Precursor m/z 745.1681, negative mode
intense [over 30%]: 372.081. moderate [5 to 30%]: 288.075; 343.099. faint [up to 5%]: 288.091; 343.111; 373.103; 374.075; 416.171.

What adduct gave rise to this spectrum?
[2M-H]-
What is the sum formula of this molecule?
C21H15N3O2S
Which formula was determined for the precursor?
C42H29N6O4S2-
MS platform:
Bruker timsTOF Pro 2
Energy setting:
40 eV
CCS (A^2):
271.0
